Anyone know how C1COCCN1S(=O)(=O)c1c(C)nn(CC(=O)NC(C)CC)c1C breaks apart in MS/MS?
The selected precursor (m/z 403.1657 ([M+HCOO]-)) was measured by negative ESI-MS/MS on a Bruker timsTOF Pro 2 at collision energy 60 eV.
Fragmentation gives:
214.065:100%
109.077:60%
173.039:44%
172.031:24%
108.069:18%
107.061:5%
244.076:4%
158.014:3%
189.035:2%
CCS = 193.4
